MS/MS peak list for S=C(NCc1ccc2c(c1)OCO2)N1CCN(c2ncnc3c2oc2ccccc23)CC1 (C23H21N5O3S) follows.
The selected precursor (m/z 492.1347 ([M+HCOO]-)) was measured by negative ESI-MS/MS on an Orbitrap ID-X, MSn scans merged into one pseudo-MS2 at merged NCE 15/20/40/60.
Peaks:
strong (>30%): 184.0513 253.1085 446.1278 [C23H20N5O3S-]
